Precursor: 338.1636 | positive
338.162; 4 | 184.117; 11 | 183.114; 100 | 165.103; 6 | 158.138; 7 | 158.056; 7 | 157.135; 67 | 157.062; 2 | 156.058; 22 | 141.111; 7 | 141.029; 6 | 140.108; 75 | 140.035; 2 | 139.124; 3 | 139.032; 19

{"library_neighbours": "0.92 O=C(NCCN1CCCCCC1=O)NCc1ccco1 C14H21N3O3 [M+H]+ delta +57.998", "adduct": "[M+H]+", "neutral_mass": "337.1557", "candidate_formulas": "C13H25FN3O4P (-1.0 ppm), C17H24ClN3O2 (+1.8 ppm), C18H27NOS2 (+8.7 ppm); 38 CHNOPSFCl formulas within 10 ppm", "formula": "C17H24ClN3O2", "precursor_ion": "C17H25ClN3O2+", "fragments": "183.114 C9H15N2O2+; 157.135 C8H17N2O+; 156.058 C8H11ClN+; 140.108 C8H14NO+; 139.032 C8H8Cl+", "name": "3-[1-(2-chlorophenyl)ethyl]-1-[2-(2-oxoazepan-1-yl)ethyl]urea", "smiles": "CC(NC(=O)NCCN1CCCCCC1=O)c1ccccc1Cl", "instrument": "Bruker timsTOF Pro 2", "collision_energy": "20 eV", "ccs": "181.3"}
